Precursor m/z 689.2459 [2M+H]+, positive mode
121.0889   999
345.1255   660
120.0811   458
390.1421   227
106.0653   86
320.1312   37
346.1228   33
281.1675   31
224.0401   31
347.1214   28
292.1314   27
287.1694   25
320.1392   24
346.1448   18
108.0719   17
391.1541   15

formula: C18H20N2O3S
rdbe: 10
groups: amide; aniline nitrogen; sulfonamide; benzene ring
smiles: Cc1ccc(NS(=O)(=O)c2ccc(NC(=O)C3CC3)cc2)c(C)c1
instrument: Bruker timsTOF Pro 2
collision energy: 20/40/60 eV combined
ccs: 259.7
